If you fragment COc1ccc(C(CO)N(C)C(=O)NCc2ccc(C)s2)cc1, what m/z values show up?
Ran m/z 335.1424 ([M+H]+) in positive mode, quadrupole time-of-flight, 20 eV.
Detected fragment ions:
**w (0-5%)** 91.055 87.056
**m (5-30%)** 185.075 121.065 119.050 111.027 74.060
**s (30-100%)** 208.098 164.108 151.076
CCS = 183.3
